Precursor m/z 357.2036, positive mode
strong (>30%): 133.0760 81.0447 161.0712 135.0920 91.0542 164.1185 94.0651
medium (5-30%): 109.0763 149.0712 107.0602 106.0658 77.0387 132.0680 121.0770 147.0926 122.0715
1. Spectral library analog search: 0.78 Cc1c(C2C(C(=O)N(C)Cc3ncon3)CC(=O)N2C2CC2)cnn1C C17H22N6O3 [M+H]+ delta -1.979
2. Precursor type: [M+H]+
3. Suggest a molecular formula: C18H24N6O2
4. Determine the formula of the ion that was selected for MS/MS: C18H25N6O2+
5. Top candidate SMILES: Cc1c(C2C(C(=O)N(C)Cc3cc[nH]n3)CC(=O)N2C2CC2)cnn1C
6. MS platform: Bruker timsTOF Pro 2
7. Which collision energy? 60 eV
8. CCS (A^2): 181.2
